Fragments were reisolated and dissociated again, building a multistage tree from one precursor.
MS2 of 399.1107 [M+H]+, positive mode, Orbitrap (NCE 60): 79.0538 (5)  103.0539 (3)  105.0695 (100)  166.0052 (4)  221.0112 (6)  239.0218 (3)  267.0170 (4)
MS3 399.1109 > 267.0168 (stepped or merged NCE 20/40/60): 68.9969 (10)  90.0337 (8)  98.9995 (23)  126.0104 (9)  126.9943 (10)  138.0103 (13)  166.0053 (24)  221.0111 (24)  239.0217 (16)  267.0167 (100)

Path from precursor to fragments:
C21H20ClN2O4+ -(C10H12)-> C11H8ClN2O4+
{"formula": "C21H19ClN2O4", "smiles": "CCOC(=O)c1nn(-c2ccccc2Cl)c(=O)cc1OCc1ccc(C)cc1"}
